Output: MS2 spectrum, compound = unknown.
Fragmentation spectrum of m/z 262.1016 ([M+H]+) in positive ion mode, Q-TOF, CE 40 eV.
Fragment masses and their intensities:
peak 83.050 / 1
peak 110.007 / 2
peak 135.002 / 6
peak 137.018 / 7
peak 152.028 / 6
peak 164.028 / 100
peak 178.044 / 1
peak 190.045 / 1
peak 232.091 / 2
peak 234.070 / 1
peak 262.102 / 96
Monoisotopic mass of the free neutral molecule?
261.0936
Annotated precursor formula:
C13H16N3OS+
Which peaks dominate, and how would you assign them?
164.028 C7H6N3S+, 152.028 C6H6N3S+, 137.018 C6H5N2S+, 135.002 C6H3N2S+
Note: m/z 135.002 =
C6H3N2S+
Name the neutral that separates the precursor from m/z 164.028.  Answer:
C6H10O
What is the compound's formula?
C13H15N3OS
How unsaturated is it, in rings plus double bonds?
8
Substructures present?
aniline nitrogen, pyrrolidine, thiophene, pyrimidine
Suggested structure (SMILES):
c1nc(N2CCC3(CCOC3)C2)c2ccsc2n1
